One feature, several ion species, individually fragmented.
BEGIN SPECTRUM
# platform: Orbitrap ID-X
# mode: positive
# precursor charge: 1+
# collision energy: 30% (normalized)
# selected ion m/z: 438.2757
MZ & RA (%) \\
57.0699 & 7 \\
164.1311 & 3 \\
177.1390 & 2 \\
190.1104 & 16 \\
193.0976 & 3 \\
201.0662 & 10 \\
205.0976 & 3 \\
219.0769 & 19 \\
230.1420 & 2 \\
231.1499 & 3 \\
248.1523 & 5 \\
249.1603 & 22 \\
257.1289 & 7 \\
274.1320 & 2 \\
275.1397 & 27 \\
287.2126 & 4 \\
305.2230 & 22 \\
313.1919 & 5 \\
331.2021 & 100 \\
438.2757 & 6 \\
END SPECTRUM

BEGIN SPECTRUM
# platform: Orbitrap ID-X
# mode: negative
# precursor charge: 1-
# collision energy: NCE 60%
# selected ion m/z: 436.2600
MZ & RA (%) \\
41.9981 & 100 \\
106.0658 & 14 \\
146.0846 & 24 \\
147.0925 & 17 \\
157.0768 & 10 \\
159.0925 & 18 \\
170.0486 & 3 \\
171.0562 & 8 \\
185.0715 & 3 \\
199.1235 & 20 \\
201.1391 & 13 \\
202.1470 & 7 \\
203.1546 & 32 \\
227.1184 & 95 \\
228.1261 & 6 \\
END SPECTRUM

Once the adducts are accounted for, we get 437.2684 from 438.2757 as [M+H]+; 437.2673 from 436.2600 as [M-H]-.
Formula	C26H35N3O3
Fragments	from the [M-H]- precursor, 227.1184 C14H15N2O-; 203.1546 C13H19N2-; 199.1235 C13H15N2-; 106.0658 C7H8N-; 41.9981 CNO-
Smiles	Cc1ccc(NC(=O)Nc2cc(C3CC3C(=O)O)ccc2N(CC(C)C)CC(C)C)cc1
Name	IDO-IN-4
